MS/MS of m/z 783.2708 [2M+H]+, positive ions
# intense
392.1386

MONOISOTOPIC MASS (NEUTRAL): 391.1308. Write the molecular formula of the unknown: C20H17F4N3O. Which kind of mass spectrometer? Bruker timsTOF Pro 2. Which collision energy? 20 eV. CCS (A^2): 278.2.
